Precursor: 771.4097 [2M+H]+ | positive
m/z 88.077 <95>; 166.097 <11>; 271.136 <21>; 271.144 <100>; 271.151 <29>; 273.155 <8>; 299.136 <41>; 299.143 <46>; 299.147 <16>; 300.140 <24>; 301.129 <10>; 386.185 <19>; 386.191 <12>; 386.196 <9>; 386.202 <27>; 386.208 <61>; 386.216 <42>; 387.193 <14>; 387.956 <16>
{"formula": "C21H27N3O4", "smiles": "c1cc(CC(=O)N2CCOCC2)ccc1NC(=O)c1oc(CC(C)C)nc1C", "instrument": "Bruker timsTOF Pro 2", "collision_energy": "60 eV", "ccs": "292.2"}
